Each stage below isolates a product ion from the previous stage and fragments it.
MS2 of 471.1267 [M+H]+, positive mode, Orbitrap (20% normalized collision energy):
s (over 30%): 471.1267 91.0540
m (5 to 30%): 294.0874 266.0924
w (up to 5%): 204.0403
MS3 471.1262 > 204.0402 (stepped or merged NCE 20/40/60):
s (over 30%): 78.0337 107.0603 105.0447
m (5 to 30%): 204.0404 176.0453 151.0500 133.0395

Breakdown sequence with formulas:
C23H18F3N4O4+ -(C14H12F3NO)-> C9H6N3O3+
- Which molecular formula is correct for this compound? C23H17F3N4O4
- What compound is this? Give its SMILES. c1(OC(F)(F)F)ccc(NC(=O)Cn2c(=O)n(Cc3ccccc3)c(=O)c3ncccc32)cc1
